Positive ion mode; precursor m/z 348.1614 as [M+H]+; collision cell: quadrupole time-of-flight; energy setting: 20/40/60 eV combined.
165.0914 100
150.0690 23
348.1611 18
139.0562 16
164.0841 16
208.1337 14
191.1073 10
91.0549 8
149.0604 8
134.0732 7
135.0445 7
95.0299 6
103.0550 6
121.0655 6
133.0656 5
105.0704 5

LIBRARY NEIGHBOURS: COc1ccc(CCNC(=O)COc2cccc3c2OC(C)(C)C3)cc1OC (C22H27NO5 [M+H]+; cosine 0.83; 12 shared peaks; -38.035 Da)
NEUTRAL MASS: 347.1533
FORMULA: C19H22FNO4
FRAGMENTS: 208.1337 C12H18NO2+; 165.0914 C10H13O2+; 139.0562 C8H8FO+
RDBE: 9
GROUPS: amide; methoxy; benzene ring; aryl fluoride
SMILES: COc1ccc(CCNC(=O)C(C)Oc2ccc(F)cc2)cc1OC
NAME: N-[2-(3,4-dimethoxyphenyl)ethyl]-2-(4-fluorophenoxy)propanamide
